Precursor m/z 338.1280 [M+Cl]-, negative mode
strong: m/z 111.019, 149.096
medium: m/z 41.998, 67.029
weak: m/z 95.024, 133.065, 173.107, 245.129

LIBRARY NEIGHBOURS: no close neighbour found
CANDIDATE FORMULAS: C16H21N3O3 (+1.0 ppm), C13H22FN3O4 (-2.8 ppm), C13H25ClF3NO (+3.0 ppm), C12H25F3NO2P (+3.6 ppm); 11 CHNOPSFCl formulas within 5 ppm
FORMULA: C16H21N3O3
DIAGNOSTIC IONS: 41.998 = cyanate
SMILES: Cc1nonc1NC(=O)C(C)Oc1ccc(C(C)(C)C)cc1
INSTRUMENT: Orbitrap ID-X
COLLISION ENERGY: NCE 60
